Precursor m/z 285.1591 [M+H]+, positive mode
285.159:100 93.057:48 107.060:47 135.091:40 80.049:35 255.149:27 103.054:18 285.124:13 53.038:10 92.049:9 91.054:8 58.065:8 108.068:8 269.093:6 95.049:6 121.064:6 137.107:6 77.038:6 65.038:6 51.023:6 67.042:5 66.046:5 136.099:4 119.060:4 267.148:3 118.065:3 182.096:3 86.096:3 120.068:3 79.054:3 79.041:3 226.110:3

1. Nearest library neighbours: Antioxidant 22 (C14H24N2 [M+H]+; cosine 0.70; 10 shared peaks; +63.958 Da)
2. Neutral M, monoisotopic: 284.1525
3. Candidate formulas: C12H21ClN6 (+0.7 ppm), C17H20N2O2 (-2.3 ppm), C10H17FN8O (+3.1 ppm); 11 CHNOPSFCl formulas within 5 ppm
4. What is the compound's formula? C17H20N2O2
5. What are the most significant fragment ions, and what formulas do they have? 255.149 C16H19N2O+, 135.091 C8H11N2+, 107.060 C6H7N2+, 103.054 C8H7+, 93.057 C6H7N+, 92.049 C6H6N+, 91.054 C7H7+, 80.049 C5H6N+
6. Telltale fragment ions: 91.054 = benzyl/tropylium
7. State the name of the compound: tropicamide
8. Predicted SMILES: CCN(Cc1ccncc1)C(=O)C(CO)c1ccccc1
9. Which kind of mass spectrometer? Orbitrap ID-X, MSn scans merged into one pseudo-MS2
10. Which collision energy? NCE 20/40/45/60 merged
